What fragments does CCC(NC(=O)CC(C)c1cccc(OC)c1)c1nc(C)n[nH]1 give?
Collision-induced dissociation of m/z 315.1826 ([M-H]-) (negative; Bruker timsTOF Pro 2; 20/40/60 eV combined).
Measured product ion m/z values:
major: 122.072 [C6H8N3-]; 139.099 [C6H11N4-]; 315.182 [C17H23N4O2-]. moderate: 192.103 [C11H14NO2-]. minor: 82.042 [C3H4N3-]; 175.077 [C11H11O2-].
CCS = 178.2
